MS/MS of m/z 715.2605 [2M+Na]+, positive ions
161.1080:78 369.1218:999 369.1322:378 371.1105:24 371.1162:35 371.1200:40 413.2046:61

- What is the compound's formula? C18H22N2O3S
- Compound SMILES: COc1ccc(C)cc1S(=O)(=O)N1CCN(c2ccccc2)CC1
- Instrument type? Bruker timsTOF Pro 2
- Which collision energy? 60 eV
- Collision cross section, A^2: 273.2
